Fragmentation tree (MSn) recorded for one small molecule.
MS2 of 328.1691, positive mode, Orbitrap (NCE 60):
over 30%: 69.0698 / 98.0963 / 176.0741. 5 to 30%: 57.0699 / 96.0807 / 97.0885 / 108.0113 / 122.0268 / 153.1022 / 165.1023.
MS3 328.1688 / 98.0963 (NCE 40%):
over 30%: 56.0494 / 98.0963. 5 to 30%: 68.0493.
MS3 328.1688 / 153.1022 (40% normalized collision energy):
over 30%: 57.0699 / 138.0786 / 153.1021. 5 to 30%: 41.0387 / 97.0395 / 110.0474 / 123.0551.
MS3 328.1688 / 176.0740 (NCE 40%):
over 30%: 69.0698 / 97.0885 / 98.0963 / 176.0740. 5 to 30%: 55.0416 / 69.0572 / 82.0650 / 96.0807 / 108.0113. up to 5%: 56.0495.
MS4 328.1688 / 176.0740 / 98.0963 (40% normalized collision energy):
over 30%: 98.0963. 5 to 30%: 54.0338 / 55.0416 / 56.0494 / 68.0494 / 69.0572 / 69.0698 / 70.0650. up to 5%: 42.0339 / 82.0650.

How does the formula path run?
C15H26N3O3S+, minus C9H14N2O3S gives C6H12N+
C15H26N3O3S+, minus C7H13NO2S gives C8H13N2O+
C15H26N3O3S+, minus C8H12N2O gives C7H14NO2S+, minus CH2O2S gives C6H12N+
Q: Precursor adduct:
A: [M+H]+
Q: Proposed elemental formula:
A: C15H25N3O3S
Q: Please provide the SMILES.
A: CC(C)(C)c1ccc(=O)n(CC2CCN(S(C)(=O)=O)CC2)n1
